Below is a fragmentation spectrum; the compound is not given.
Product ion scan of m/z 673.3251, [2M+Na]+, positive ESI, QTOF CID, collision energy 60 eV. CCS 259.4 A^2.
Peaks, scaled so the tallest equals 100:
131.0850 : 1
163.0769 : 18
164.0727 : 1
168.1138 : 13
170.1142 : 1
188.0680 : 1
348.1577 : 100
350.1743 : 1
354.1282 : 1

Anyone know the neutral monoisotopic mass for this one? 325.1678. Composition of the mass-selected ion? C40H46N2NaO6+. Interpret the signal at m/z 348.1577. C20H23NNaO3+. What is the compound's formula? C20H23NO3. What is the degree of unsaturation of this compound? 10. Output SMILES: c1(C2(NC(=O)Cc3ccc(OC)cc3)CCOCC2)ccccc1.
